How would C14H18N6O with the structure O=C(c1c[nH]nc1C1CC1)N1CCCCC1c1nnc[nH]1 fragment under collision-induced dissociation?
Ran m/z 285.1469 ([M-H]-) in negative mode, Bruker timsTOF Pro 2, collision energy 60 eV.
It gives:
81.031 = 27; 121.051 = 27 [C5H5N4-]; 134.071 = 26 [C7H8N3-]; 151.098 = 100 [C7H11N4-]
